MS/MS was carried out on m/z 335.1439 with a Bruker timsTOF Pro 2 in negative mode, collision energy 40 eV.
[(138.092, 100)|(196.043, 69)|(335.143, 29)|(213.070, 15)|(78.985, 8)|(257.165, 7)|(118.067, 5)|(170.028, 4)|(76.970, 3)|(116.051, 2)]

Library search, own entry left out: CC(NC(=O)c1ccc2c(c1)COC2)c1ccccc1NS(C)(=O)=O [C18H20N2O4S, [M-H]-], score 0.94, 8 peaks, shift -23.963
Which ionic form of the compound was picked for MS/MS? [M-H]-
What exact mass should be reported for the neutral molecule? 336.1508
Which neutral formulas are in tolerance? C17H24N2O3S (+1.2 ppm), C20H20F4 (+3.2 ppm), C17H21FN2O4 (+7.9 ppm), C12H22F2N6OS (-9.6 ppm); 49 CHNOPSFCl formulas within 10 ppm
Formula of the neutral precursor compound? C17H24N2O3S
Please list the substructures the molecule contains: amide; aniline nitrogen; sulfonamide; benzene ring
Which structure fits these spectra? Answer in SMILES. CC(NC(=O)C1CC2CCC1C2)c1ccccc1NS(C)(=O)=O
